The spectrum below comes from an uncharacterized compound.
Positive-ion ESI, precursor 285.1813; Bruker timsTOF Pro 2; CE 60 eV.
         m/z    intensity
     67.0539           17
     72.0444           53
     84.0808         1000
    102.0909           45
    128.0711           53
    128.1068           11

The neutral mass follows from [M+H]+ as 285.1813 - 1.0073 = 284.1740 Da.
Neutral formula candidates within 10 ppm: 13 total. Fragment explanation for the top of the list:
C14H24N2O4 +1.5 ppm, 100%
C15H20N6 -3.2 ppm, 96%
C8H25N6O3P +5.1 ppm, 94%
C12H21FN6O -7.3 ppm, 100%
C14H25ClN4 -9.7 ppm, 96%
Rather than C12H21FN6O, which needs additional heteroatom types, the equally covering C14H24N2O4 is selected (+1.5 ppm, RDBE 4).
Observed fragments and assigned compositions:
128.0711 C6H10NO2+, loss of C8H15NO2
102.0909 C5H12NO+, loss of C9H13NO3
84.0808 C5H10N+, loss of C9H15NO4; tetrahydropyridinium (piperidine type)
72.0444 C3H6NO+, loss of C11H19NO3
Assigned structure CC(C)(C)C(=O)NCCC(=O)N1CCCCC1C(=O)O; molecular formula C14H24N2O4.
